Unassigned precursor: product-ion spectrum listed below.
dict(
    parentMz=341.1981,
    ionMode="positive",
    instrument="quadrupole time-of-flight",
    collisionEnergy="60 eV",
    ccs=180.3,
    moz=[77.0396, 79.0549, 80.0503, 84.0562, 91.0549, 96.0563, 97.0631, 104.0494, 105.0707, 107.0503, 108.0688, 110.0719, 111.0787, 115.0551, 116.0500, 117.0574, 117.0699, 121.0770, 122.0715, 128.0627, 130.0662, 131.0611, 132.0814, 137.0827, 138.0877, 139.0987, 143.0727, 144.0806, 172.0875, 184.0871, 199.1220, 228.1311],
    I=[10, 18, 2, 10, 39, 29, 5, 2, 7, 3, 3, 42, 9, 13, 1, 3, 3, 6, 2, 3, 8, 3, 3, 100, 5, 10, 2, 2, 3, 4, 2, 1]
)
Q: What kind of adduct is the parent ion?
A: [M+H]+
Q: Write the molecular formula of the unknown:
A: C19H24N4O2
Q: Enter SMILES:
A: Cc1nnc2n1CCN(C(=O)C(OC1CCCC1)c1ccccc1)C2
Q: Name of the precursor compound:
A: 2-(cyclopentyloxy)-1-{3-methyl-5H,6H,7H,8H-[1,2,4]triazolo[4,3-a]pyrazin-7-yl}-2-phenylethan-1-one
